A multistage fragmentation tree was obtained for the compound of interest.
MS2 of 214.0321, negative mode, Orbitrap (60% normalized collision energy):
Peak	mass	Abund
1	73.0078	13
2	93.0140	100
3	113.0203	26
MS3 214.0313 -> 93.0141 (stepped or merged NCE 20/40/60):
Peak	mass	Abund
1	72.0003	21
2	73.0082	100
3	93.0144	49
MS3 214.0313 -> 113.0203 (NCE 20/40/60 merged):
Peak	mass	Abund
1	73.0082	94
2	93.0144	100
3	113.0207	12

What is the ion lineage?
C9H6F2NO3- -(C3H4FNO3)-> C6H2F-
C9H6F2NO3- -(C3H3NO3)-> C6H3F2-
Adduct: [M-H]-
Formula: C9H7F2NO3
Smiles: O=C(O)CNC(=O)c1cc(F)cc(F)c1
